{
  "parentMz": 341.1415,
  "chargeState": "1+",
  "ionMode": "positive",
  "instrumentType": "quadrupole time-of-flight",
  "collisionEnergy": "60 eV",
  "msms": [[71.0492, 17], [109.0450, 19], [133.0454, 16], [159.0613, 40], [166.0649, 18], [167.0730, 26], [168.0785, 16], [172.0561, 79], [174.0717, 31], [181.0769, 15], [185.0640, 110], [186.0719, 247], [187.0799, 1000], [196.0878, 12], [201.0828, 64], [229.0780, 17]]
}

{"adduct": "[M+H]+", "formula": "C18H17FN4O2", "smiles": "Fc1cc(-c2ccncc2)ccc1CNc1nnc(C2CCCO2)o1"}
